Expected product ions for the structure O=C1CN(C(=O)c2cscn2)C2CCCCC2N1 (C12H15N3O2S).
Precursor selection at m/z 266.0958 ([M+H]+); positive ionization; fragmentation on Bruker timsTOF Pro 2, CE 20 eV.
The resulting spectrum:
98.0971 4 C6H12N+
110.0966 6 C7H12N+
111.9854 19 C4H2NOS+
129.0118 4 C4H5N2OS+
137.1079 3 C8H13N2+
156.1019 4
209.0744 17 C10H13N2OS+
220.0914 8 C11H14N3S+
221.0751 4 C11H13N2OS+
238.1015 100 C11H16N3OS+
240.0972 6
266.0963 90 C12H16N3O2S+
